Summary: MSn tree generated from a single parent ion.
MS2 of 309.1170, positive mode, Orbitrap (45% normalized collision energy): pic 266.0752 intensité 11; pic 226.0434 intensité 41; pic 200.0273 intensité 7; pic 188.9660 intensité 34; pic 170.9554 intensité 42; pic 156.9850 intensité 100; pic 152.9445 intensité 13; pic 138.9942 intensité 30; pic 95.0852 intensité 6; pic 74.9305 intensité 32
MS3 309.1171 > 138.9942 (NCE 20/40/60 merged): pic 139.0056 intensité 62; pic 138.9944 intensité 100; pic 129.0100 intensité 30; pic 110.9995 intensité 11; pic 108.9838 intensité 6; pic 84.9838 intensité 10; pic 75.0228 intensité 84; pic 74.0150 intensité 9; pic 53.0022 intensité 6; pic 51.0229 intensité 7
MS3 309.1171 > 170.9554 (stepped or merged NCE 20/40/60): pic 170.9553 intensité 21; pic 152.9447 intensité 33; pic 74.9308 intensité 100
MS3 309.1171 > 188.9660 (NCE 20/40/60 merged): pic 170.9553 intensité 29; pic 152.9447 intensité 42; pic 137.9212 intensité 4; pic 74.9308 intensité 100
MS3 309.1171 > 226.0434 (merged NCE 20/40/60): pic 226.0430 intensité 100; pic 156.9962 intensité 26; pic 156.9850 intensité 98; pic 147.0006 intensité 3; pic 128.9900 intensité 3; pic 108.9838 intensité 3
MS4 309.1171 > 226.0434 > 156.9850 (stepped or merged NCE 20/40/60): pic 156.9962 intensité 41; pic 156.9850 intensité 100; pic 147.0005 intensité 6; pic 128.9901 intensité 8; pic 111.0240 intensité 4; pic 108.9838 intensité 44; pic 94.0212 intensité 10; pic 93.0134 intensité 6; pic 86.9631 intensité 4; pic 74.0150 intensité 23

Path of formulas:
C16H19ClFN2O+ -(C9H15FN2)-> C7H4ClO+
C16H19ClFN2O+ -(C5H9N)-> C11H10ClFNO+ -(C4H7N)-> C7H3ClFO+
Adduct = [M+H-H2O]+
Formula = C16H20ClFN2O2
Smiles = O=C(c1c(F)cccc1Cl)N1CCN(CC(O)C2CC2)CC1
